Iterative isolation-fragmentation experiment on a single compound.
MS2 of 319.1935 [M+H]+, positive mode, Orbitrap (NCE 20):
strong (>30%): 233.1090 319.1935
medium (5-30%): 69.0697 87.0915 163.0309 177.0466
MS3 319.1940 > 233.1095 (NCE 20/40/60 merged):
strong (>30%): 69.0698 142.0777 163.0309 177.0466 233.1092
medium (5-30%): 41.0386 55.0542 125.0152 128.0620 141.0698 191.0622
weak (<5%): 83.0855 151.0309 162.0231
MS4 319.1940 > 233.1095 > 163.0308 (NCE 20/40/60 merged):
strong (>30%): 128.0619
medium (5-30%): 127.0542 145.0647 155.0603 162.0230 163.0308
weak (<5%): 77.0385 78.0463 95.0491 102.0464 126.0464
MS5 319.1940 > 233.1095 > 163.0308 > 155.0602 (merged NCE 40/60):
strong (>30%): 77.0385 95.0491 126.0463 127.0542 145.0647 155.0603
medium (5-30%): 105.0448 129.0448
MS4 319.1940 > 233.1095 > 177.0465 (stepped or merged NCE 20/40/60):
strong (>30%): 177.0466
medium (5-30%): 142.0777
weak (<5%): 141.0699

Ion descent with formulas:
C19H28ClN2+ -(C4H10N2)-> C15H18Cl+ -(C5H10)-> C10H8Cl+
C19H28ClN2+ -(C4H10N2)-> C15H18Cl+ -(C4H8)-> C11H10Cl+
Which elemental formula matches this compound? C19H27ClN2
Predicted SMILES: CC1(C)CCC(CN2CCNCC2)=C(c2ccc(Cl)cc2)C1
